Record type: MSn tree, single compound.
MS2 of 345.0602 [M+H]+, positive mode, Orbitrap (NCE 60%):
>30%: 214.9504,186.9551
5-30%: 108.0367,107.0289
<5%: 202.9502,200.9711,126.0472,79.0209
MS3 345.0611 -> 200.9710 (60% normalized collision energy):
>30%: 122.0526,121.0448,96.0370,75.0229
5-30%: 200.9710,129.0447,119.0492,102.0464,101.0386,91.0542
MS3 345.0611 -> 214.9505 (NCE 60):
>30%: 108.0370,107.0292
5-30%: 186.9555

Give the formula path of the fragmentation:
C14H19BrFN2O2+ -(C6H14N2O)-> C8H5BrFO+
formula	C14H18BrFN2O2
smiles	Cc1c(Br)cc(F)cc1C(=O)N(CC(N)=O)CC(C)C
name	2-[1-(3-bromo-5-fluoro-2-methylphenyl)-N-(2-methylpropyl)formamido]acetamide
